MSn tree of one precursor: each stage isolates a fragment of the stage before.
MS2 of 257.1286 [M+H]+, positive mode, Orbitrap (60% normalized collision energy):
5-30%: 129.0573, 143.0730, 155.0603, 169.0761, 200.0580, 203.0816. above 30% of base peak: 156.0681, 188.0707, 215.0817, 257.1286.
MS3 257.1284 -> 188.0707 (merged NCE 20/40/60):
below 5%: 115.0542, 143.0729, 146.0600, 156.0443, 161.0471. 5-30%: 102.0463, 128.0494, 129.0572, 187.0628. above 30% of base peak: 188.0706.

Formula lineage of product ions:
C15H17N2O2+ -(C4H7N)-> C11H10NO2+
formula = C15H16N2O2
smiles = c1(C(=O)OC)ccc2nccc(N3CCCC3)c2c1
